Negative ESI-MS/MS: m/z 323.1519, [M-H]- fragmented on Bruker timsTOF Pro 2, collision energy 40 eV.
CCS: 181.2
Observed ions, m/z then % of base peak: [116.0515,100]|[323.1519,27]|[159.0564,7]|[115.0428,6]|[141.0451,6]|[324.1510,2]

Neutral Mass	324.1586
Precursor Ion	C18H19N4O2-
Fragments	159.0564 C9H7N2O-; 141.0451 C9H5N2-; 116.0515 C8H6N-; 115.0428 C8H5N-
Formula	C18H20N4O2
Rdbe	11
Groups	amide, benzene ring, indole, pyrazole
Smiles	Cn1cc(C2OCCCC2NC(=O)c2ccc3[nH]ccc3c2)cn1
